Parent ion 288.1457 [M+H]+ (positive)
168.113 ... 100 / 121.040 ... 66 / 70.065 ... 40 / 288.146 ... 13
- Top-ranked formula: C14H17N5O2
- Characteristic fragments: 70.065 = pyrrolinium (proline/pyrrolidine immonium)
- What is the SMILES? CCc1nc(C2CCCN2C(=O)Nc2ccncc2)no1
- Instrument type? Orbitrap ID-X
- Which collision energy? NCE 20
